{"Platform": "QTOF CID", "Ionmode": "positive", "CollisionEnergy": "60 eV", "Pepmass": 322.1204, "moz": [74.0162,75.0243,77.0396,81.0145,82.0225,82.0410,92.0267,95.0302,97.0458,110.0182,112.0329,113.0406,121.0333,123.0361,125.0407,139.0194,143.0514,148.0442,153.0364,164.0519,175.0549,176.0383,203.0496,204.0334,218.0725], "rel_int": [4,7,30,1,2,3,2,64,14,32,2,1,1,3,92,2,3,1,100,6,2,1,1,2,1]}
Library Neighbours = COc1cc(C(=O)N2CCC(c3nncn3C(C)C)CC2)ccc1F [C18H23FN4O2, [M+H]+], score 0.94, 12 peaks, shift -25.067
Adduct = [M+H]+
Formula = C15H16FN3O4
Fragments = 153.0364 C8H6FO2+, 125.0407 C7H6FO+, 97.0458 C6H6F+, 95.0302 C6H4F+
Groups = carboxylic acid; amide; methoxy; benzene ring; pyrazole; aryl fluoride
Name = 2-[4-(4-fluoro-3-methoxybenzamido)-1H-pyrazol-1-yl]-2-methylpropanoic acid
Smiles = COc1cc(C(=O)Nc2cnn(C(C)(C)C(=O)O)c2)ccc1F
